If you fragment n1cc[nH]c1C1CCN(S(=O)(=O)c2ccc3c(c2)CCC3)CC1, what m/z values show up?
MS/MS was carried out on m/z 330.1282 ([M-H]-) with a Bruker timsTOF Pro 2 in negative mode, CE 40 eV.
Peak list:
106.0537=82 "C6H6N2-"
117.0706=148 "C9H9-"
121.0769=900 "C7H9N2-"
130.0664=27
132.0820=135
133.0655=28
148.0881=22 "C8H10N3-"
150.1037=121 "C8H12N3-"
179.0177=29 "C9H7O2S-"
180.0255=27 "C7H6N3OS-"
181.0333=784 "C9H9O2S-"
196.0440=1000 "C9H10NO2S-"
330.1299=21 "C17H20N3O2S-"
Ion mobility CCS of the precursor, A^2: 176.8
